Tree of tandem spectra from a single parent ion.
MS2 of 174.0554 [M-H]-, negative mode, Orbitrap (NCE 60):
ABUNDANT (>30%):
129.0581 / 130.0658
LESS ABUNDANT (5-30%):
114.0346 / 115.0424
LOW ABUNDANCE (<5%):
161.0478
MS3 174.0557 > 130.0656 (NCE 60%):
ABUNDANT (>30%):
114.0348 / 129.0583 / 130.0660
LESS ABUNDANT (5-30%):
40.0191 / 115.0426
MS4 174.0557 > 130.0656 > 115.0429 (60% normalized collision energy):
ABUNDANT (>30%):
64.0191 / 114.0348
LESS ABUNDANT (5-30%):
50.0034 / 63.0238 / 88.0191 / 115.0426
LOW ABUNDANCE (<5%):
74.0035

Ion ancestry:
C10H8NO2- -(CO2)-> C9H8N- -(CH3)-> C8H5N-
Formula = C10H9NO2
Smiles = Cc1cccc2cc(C(=O)O)[nH]c12
